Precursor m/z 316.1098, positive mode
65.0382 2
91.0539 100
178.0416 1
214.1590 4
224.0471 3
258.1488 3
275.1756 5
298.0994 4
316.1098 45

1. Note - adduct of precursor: [M+H]+
2. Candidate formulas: C18H18ClNO2 (-0.3 ppm), C13H15F2N3O4 (-1.7 ppm), C9H22N3O5PS (+2.4 ppm), C14H16F3N3S (+2.6 ppm), C13H21ClF3NS (-3.2 ppm); 23 CHNOPSFCl formulas within 5 ppm
3. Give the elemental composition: C18H18ClNO2
4. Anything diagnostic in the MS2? 91.0539 = benzyl/tropylium
5. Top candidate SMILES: C1(c2ccc(Cl)cc2)CN(Cc2ccccc2)CC1C(=O)O
6. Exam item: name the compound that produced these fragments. Trans-1-benzyl-4-(4-chlorophenyl)pyrrolidine-3-carboxylic acid
7. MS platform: Orbitrap ID-X
8. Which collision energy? NCE 20/30/60 merged
